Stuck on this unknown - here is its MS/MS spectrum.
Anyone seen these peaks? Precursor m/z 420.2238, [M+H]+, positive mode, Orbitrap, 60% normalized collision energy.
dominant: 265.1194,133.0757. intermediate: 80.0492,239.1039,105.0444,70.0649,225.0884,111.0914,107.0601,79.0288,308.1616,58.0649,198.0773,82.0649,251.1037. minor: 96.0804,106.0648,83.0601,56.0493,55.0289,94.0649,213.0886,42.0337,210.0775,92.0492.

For [M+H]+ the neutral molecule weighs 420.2238 - 1.0073 = 419.2165.
Formula: C21H25N9O, -4.0 ppm, RDBE 14 (one of 43 candidates at 5 ppm).
Interpreting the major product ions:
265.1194 C14H13N6+, loss of C7H13N3O
239.1039 C12H11N6+, loss of C9H15N3O
225.0884 C11H9N6+, loss of C10H17N3O
111.0914 C6H11N2+, loss of C15H15N7O
105.0444 C6H5N2+, loss of C15H21N7O
80.0492 C5H6N+, loss of C16H20N8O
70.0649 C4H8N+, loss of C17H18N8O
Our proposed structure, CC(C)c1noc(CN2CCCN(c3ccc4nnc(-c5cccnc5)n4n3)CC2)n1, matches the formula C21H25N9O.
